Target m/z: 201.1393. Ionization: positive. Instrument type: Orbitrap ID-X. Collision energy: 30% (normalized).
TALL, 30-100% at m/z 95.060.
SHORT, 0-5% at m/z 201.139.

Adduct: [M+H]+
Formula: C13H16N2
Rdbe: 7
Class: Xylenes
Groups: benzene ring; imidazole
Smiles: [nH]1cncc1C(C)c1cccc(C)c1C
